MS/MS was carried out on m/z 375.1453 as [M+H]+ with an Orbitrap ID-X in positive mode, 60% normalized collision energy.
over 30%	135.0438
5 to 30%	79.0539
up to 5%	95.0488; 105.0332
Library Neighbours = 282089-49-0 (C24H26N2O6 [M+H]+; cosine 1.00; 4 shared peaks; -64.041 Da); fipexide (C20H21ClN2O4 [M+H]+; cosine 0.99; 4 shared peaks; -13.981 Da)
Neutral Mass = 374.1379
Candidate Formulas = C21H18N4O3 (+0.4 ppm), C15H23ClF4N2O2 (-1.1 ppm), C16H27ClF3O2P (-2.4 ppm), C16H18F4N4O2 (+3.8 ppm); 53 CHNOPSFCl formulas within 5 ppm
Formula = C21H18N4O3
Fragments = 135.0438 C8H7O2+, 79.0539 C6H7+
Diagnostic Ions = 135.0438 = methylenedioxybenzyl or methoxybenzoyl
Smiles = Cc1ccc(-c2ccc3nn(Cc4ccc5c(c4)OCO5)c(=O)n3n2)cc1C
